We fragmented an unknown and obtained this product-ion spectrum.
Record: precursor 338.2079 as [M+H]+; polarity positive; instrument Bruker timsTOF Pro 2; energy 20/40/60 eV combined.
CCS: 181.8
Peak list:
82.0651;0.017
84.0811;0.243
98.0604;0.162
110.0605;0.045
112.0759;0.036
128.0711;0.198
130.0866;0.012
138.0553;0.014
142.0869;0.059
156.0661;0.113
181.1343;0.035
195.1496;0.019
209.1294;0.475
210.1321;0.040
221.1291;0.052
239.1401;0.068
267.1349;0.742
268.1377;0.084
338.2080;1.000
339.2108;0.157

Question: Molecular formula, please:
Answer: C17H27N3O4
Question: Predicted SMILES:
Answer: C1N(C(=O)C2CCCN(C(=O)N3CCCC3)C2)CCC1(C)C(=O)O
